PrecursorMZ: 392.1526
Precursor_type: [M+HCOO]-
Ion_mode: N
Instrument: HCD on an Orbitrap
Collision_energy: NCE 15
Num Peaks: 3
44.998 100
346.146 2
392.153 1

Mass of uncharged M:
347.1555
Molecular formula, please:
C19H25NO3S
Can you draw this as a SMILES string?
O(C)c1ccc(CCC(=O)NCCC(CCO)c2cccs2)cc1
